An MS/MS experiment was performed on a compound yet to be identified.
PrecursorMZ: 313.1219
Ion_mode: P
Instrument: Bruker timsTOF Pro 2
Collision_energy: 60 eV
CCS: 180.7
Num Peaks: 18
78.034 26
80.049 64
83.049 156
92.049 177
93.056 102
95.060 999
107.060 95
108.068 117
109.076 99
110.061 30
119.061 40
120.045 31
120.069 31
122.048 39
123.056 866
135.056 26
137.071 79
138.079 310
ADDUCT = [M+H]+
NEUTRAL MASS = 312.1144
PRECURSOR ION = C14H21N2O4S+
FRAGMENTS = 138.079 C7H10N2O+; 92.049 C6H6N+; 83.049 C5H7O+
FORMULA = C14H20N2O4S
RDBE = 6
GROUPS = amide, methoxy, aniline nitrogen, sulfonamide, benzene ring
SMILES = CCS(=O)(=O)Nc1ccc(NC(=O)C2CC2C)cc1OC
